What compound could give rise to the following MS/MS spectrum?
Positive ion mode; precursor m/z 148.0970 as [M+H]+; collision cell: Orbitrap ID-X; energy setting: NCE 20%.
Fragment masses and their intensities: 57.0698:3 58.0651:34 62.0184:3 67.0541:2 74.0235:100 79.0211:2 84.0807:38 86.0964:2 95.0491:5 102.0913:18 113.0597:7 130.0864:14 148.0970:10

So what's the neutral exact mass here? 147.0895. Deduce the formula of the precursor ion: C6H14NO3+. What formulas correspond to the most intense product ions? 84.0807 C5H10N+; 74.0235 C2H4NO2+; 58.0651 C3H8N+. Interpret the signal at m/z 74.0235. C2H4NO2+. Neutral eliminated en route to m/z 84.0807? CH4O3. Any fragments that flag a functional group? 86.0964 = leucine/isoleucine immonium; 57.0698 = butyl cation. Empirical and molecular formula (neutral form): C6H13NO3. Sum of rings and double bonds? 1. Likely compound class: Carboxylic acids and derivatives / Amino acids, peptides, and analogues. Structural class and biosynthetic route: Amino acids and Peptides / Small peptides / Aminoacids. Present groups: carboxylic acid, alcohol, primary amine. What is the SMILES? CC(O)C(C)C(N)C(=O)O. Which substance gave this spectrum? Hydroxyisoleucine. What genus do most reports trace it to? Trigonella.
